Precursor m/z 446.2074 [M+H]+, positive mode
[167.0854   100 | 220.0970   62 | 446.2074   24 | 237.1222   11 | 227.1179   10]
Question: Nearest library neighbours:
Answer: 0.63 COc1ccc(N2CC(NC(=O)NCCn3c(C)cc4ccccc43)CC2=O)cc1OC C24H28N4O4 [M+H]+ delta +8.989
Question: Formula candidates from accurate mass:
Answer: C26H27N3O4 (-0.1 ppm), C13H26F3N9O5 (-1.7 ppm), C29H26F3N (-3.6 ppm); 74 CHNOPSFCl formulas within 5 ppm
Question: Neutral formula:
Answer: C26H27N3O4
Question: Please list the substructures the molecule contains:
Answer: lactam, methoxy, urea, benzene ring
Question: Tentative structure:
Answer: COc1ccc(N2CC(NC(=O)NC(c3ccccc3)c3ccccc3)CC2=O)cc1OC
Question: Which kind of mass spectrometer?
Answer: Orbitrap ID-X
Question: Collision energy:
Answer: 15% (normalized)
